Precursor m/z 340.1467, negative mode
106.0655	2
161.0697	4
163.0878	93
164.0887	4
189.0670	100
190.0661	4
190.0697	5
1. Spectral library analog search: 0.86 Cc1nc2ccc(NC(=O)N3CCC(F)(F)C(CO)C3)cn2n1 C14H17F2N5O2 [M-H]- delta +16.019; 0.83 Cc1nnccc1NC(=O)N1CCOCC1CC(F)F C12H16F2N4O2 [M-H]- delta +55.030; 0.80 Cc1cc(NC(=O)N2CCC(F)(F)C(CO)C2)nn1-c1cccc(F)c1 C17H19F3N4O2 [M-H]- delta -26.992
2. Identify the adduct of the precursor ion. [M-H]-
3. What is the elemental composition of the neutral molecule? C19H20FN3O2
4. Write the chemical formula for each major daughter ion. 189.0670 C10H9N2O2-; 163.0878 C9H11N2O-
5. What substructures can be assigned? amide, urea, benzene ring, aryl fluoride
6. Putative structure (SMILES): O=C(CNC(=O)NC1CC1c1cccc(F)c1)NCc1ccccc1
7. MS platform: Bruker timsTOF Pro 2
8. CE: stepped 20/40/60 eV
9. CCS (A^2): 186.6
